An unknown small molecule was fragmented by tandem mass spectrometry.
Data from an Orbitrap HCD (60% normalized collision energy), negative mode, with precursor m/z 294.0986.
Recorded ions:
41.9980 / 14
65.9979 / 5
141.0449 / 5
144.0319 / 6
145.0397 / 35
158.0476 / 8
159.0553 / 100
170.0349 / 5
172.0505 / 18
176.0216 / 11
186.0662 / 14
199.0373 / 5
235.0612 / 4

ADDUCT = [M-H]-
NEUTRAL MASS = 295.1069
PRECURSOR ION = C15H12N5O2-
FRAGMENTS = 199.0373 C10H5N3O2-; 186.0662 C10H8N3O-; 172.0505 C9H6N3O-; 170.0349 C9H4N3O-; 159.0553 C9H7N2O-; 145.0397 C8H5N2O-; 141.0449 C9H5N2-; 41.9980 CNO-
DIAGNOSTIC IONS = 41.9980 = cyanate
FORMULA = C15H13N5O2
RDBE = 12
GROUPS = amide, benzene ring, pyrimidine
NAME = N-methyl-N-[(4-oxo-3,4-dihydroquinazolin-2-yl)methyl]pyrazine-2-carboxamide
SMILES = CN(Cc1nc(=O)c2ccccc2[nH]1)C(=O)c1cnccn1
